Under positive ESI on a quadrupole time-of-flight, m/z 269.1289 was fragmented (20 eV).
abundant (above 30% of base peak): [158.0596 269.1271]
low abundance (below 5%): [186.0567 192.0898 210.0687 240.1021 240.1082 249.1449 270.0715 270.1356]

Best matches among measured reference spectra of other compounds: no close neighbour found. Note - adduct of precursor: [M+H-H2O]+. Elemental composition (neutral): C16H18N2O3. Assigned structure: Cn1c(C(=O)N2CCCC(C(=O)O)C2)cc2ccccc21.
